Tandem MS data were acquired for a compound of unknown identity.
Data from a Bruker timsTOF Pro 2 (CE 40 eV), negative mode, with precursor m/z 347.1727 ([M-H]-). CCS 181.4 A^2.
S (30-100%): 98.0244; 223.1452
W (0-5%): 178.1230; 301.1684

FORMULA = C17H24N4O4
SMILES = C1CC(C)CCC1N1CC(C(=O)Nc2ccn(CC(=O)O)n2)CC1=O
